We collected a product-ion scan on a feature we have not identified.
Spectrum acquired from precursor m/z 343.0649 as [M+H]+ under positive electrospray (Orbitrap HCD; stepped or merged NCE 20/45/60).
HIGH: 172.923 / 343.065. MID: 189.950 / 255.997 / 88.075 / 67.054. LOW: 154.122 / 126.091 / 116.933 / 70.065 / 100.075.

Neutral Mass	342.0579
Fragments	255.997 C10H11BrNO2+, 189.950 C5H5BrNO2+, 172.923 C5H2BrO2+, 88.075 C4H10NO+, 67.054 C5H7+
Formula	C14H19BrN2O3
Rdbe	6
Smiles	O=C(NCC1(N2CCOCC2)CCC1)c1ccc(Br)o1
